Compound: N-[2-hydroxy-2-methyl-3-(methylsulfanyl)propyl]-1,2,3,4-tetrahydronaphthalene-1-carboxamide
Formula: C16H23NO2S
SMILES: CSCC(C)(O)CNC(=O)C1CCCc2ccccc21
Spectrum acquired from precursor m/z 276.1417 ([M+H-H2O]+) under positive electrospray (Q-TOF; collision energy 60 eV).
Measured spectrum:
91.055=999 93.060=71 107.074=64 108.082=131 115.054=79 116.063=238 129.070=241 131.086=373
CCS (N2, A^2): 167.3
